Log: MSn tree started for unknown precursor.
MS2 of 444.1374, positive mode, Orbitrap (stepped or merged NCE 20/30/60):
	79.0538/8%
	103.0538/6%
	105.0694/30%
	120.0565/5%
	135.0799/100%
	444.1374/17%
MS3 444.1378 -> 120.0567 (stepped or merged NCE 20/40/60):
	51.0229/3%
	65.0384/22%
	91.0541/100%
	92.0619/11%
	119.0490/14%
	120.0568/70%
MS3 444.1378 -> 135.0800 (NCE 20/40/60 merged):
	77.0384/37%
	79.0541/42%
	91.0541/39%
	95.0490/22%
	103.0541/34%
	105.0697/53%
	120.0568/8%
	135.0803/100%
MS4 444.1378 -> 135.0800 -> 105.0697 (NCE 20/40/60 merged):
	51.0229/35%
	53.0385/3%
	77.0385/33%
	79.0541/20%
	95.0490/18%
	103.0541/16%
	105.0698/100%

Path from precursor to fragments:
C25H22N3O3S+ -(C17H14N3O2S)-> C8H8O+
C25H22N3O3S+ -(C16H11N3O2S)-> C9H11O+ -(CH2O)-> C8H9+
ADDUCT: [M+H]+
FORMULA: C25H21N3O3S
SMILES: O=c1c2c(=O)c3ccccc3n(C)c2nc(-c2cccs2)n1CCc1ccc(OC)cc1
